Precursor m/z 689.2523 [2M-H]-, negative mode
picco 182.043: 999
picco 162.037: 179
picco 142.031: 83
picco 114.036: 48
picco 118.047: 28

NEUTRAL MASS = 345.1300
FORMULA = C15H18F3N3O3
FRAGMENTS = 182.043 C6H7F3NO2-; 162.037 C6H6F2NO2-; 142.031 C6H5FNO2-
SMILES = Cc1cc(C)c(CNC(=O)N2CC(C(=O)O)C(C(F)(F)F)C2)cn1
INSTRUMENT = Bruker timsTOF Pro 2
COLLISION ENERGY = 60 eV
CCS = 238.5
